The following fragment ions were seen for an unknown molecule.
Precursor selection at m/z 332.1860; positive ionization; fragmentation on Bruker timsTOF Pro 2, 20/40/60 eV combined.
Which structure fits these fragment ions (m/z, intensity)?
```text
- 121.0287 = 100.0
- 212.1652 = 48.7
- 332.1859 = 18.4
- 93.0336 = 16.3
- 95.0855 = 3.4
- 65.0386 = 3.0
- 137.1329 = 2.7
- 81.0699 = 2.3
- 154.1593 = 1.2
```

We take [M+H]+, so the intact neutral weighs 332.1860 - 1.0073 = 331.1787 Da.
Taking C19H25NO4 from the 28 candidates at 10 ppm (+1.1 ppm error, RDBE 8).
Annotated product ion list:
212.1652 C12H22NO2+, loss of C7H4O2
121.0287 C7H5O2+, loss of C12H21NO2
95.0855 C7H11+, loss of C12H15NO4
93.0336 C6H5O+, loss of C13H21NO3
Observed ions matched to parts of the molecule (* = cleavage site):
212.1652 *OCC(=O)N1CC2(C)CC1CC(C)(C)C2
121.0287 *C(=O)c1ccc(O)cc1
93.0336 *c1ccc(O)cc1
Compound: CC1(C)CC2CC(C)(CN2C(=O)COC(=O)c2ccc(O)cc2)C1; Formula: C19H25NO4
